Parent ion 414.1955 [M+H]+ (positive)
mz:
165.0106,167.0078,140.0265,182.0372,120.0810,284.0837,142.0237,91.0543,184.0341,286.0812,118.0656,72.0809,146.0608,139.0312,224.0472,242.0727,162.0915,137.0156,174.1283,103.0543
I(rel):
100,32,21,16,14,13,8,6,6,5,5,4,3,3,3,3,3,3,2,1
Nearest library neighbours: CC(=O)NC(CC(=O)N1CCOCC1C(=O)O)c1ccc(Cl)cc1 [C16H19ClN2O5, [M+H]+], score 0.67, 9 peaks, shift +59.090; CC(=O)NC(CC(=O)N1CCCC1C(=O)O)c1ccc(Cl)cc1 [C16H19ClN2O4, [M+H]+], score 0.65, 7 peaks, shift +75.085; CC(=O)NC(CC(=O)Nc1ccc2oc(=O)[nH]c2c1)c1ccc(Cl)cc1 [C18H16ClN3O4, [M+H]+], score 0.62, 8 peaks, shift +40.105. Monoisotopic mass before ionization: 413.1870. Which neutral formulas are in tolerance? C23H28ClN3O2 (+2.9 ppm), C21H24FN5O3 (+4.6 ppm), C17H29F2NO8 (+5.1 ppm), C28H28ClN (-6.8 ppm), C18H31N5O2S2 (-8.9 ppm); 97 CHNOPSFCl formulas within 10 ppm. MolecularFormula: C23H28ClN3O2. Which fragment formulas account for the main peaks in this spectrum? 284.0837 C17H15ClNO+; 182.0372 C9H9ClNO+; 165.0106 C9H6ClO+; 140.0265 C7H7ClN+; 120.0810 C8H10N+. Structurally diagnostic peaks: 91.0543 = benzyl/tropylium. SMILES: CC(=O)NC(CC(=O)NCC(c1ccccc1)N1CCCC1)c1ccc(Cl)cc1. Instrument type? Bruker timsTOF Pro 2. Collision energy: 40 eV. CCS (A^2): 201.1.
